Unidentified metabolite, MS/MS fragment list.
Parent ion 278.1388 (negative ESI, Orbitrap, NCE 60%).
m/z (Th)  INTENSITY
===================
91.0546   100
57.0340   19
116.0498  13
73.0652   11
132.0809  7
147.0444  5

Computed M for [M-H]-: 278.1388 + 1.0073 = 279.1461
How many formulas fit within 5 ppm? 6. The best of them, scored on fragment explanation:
C9H22N5O3P +0.2 ppm, 84%
C8H18FN7O3 +2.0 ppm, 92%
C13H23F2NOS -2.7 ppm, 84%
C15H21NO4 -3.5 ppm, 100%
Most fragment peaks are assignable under C15H21NO4, so it is kept (-3.5 ppm, RDBE 6).
Key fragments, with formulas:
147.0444 C9H7O2-, loss of C6H13NO2
132.0809 C9H10N-, loss of C6H10O4
116.0498 C8H6N-, loss of C7H14O4
91.0546 C7H7-, loss of C8H13NO4
73.0652 C4H9O-, loss of C11H11NO3
57.0340 C3H5O-, loss of C12H15NO3
Substructures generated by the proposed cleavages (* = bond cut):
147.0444 *C(Cc1ccccc1)C(=O)O
132.0809 *C(Cc1ccccc1)N(*)C
91.0546 *Cc1ccccc1
73.0652 *OC(C)(C)C
Ontology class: Organic acids and derivatives / Carboxylic acids and derivatives
Name: Boc-N-Me-Phe-OH; Formula: C15H21NO4; SMILES: CN(C(=O)OC(C)(C)C)C(Cc1ccccc1)C(=O)O
Can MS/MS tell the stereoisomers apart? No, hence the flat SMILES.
